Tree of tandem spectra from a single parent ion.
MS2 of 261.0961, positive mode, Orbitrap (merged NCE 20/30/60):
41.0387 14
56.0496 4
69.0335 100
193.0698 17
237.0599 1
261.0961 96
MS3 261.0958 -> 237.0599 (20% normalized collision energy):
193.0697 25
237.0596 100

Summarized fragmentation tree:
C10H12F3N4O+ -(FH5)-> C10H7F2N4O+
adduct: [M+H]+
formula: C10H11F3N4O
smiles: O=C(C1CC1)N1CCn2c(nnc2C(F)(F)F)C1
